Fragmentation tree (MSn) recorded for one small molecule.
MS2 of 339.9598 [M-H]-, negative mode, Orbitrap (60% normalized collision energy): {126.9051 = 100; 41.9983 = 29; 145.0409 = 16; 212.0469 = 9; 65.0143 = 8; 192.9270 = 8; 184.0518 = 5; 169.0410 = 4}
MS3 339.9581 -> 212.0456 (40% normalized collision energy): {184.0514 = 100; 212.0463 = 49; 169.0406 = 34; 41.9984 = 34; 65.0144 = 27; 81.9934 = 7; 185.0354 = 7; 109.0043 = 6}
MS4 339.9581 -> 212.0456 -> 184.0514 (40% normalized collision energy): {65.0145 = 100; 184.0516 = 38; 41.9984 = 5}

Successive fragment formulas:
C11H7IN3O2- -(HI)-> C11H6N3O2- -(CO)-> C10H6N3O-
Proposed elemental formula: C11H8IN3O2
Proposed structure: O=C(Nc1[nH]c(=O)ncc1I)c1ccccc1
